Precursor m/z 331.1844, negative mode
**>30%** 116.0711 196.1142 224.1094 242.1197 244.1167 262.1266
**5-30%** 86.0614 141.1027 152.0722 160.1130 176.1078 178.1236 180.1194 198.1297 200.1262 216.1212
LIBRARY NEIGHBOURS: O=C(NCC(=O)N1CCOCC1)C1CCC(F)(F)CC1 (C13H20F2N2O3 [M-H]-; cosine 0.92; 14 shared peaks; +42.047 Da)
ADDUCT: [M-H]-
FORMULA: C16H26F2N2O3
NEUTRAL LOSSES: C4H9NO (morpholine) to 244.1167
RDBE: 4
SMILES: CC(C)C(NC(=O)C1CCC(F)(F)CC1)C(=O)N1CCOCC1
INSTRUMENT: Bruker timsTOF Pro 2
COLLISION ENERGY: 40 eV
CCS: 175.3
